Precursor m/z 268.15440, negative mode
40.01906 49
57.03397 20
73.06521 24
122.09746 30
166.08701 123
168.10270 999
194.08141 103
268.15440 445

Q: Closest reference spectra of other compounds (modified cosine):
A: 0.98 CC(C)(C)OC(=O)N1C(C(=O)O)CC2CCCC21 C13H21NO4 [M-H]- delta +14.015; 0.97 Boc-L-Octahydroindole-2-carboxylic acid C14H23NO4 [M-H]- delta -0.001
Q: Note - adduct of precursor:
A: [M-H]-
Q: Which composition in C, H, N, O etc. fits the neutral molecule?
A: C14H23NO4
Q: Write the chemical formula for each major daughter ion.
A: 194.08141 C10H12NO3-, 168.10270 C9H14NO2-, 166.08701 C9H12NO2-
Q: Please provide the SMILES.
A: CC(C)(C)OC(=O)N1CC2(CCCC2)CC1C(=O)O
Q: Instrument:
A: Orbitrap ID-X, MSn scans merged into one pseudo-MS2
Q: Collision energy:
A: NCE 20/40/45/60 merged
